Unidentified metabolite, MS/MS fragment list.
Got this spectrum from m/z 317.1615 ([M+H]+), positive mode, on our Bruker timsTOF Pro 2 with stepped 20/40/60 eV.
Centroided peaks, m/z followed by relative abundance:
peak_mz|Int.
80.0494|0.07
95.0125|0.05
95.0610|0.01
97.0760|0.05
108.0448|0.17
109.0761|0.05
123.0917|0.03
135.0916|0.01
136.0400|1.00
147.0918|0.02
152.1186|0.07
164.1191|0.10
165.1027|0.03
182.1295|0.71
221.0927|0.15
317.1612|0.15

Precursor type [M+H]+; M(neutral) = 317.1615 - 1.0073 = 316.1542 Da.
Even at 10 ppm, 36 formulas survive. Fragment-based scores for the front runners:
C9H20N10OS 0.0 ppm, 94%
C16H20N4O3 +2.2 ppm, 96%
C10H21N8O2P +5.4 ppm, 94%
Tied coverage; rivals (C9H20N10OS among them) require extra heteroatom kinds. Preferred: C16H20N4O3, +2.2 ppm, RDBE 9.
Product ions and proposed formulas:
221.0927 C11H13N2O3+, loss of C5H8N2
182.1295 C9H16N3O+, loss of C7H5NO2
164.1191 C9H14N3+, loss of C7H7NO3
136.0400 C7H6NO2+, loss of C9H15N3O
108.0448 C6H6NO+, loss of C10H15N3O2
Fragments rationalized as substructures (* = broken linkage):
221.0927 *C1OCCC1NC(=O)c1ccc(O)nc1C
182.1295 *NC1CCOC1c1cn(C)nc1C
136.0400 *C(=O)c1ccc(O)nc1C
108.0448 *c1ccc(O)nc1C
Formula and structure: C16H20N4O3; Cc1nc(O)ccc1C(=O)NC1CCOC1c1cn(C)nc1C
Note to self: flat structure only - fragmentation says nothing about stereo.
